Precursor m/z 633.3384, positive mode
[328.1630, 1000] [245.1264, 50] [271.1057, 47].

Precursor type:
[2M+Na]+
Provide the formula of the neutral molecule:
C16H23N3O3
Which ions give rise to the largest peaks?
328.1630 C16H23N3NaO3+, 271.1057 C13H16N2NaO3+, 245.1264 C12H18N2NaO2+
Which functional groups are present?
amide, urea, benzene ring
Assigned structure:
CCOc1ccc(CC(CNC(=O)NC2CC2)C(N)=O)cc1
Instrument:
Bruker timsTOF Pro 2
Collision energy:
60 eV
Collision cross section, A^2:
264.5
